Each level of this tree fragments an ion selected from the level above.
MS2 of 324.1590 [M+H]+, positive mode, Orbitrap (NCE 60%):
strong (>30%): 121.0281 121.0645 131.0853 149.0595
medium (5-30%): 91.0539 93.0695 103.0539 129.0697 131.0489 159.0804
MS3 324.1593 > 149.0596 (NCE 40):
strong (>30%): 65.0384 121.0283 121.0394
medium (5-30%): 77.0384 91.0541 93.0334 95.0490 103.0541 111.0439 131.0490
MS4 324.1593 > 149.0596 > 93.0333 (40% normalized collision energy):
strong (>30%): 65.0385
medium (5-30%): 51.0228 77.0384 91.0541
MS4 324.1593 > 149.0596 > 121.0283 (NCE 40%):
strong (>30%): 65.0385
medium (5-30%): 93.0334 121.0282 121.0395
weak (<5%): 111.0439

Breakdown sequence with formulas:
C20H22NO3+ -(C11H13NO)-> C9H9O2+ -(C3H4O)-> C6H5O+
C20H22NO3+ -(C11H13NO)-> C9H9O2+ -(C2H4)-> C7H5O2+
1. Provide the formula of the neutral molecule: C20H21NO3
2. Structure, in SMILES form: CCOc1ccccc1C(=O)NC(C)Cc1cc2ccccc2o1
